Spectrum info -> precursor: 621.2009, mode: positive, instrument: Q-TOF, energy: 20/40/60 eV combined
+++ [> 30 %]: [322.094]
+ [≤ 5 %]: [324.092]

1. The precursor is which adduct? [2M+Na]+
2. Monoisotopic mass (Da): 299.1052
3. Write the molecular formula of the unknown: C11H17N5O3S
4. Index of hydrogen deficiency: 6
